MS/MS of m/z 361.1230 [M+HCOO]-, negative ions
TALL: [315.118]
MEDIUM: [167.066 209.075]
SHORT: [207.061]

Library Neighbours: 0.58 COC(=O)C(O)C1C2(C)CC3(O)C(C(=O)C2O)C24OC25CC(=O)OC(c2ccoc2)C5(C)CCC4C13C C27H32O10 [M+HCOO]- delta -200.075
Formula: C17H20N2O2S
Fragments: 315.118 C17H19N2O2S-, 209.075 C10H13N2OS-, 167.066 C8H11N2S-
Smiles: O=C(CCc1ccc(O)cc1)N1CCC(c2nccs2)CC1
Instrument: Bruker timsTOF Pro 2
Collision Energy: stepped 20/40/60 eV
Ccs: 180.8
